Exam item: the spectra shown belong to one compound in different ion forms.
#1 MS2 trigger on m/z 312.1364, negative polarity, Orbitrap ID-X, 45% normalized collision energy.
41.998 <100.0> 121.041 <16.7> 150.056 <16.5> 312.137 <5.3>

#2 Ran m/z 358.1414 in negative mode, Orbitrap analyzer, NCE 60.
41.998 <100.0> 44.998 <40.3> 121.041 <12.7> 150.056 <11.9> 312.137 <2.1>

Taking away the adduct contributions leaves 313.1437 from 312.1364 as [M-H]-; 313.1432 from 358.1414 as [M+HCOO]-.
{"formula": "C17H19N3O3", "fragments": "from the [M+HCOO]- precursor, 150.056 C8H8NO2-; 121.041 C6H5N2O-; 41.998 CNO-", "smiles": "COc1cccc(C(=O)NCCCNC(=O)c2ccncc2)c1"}
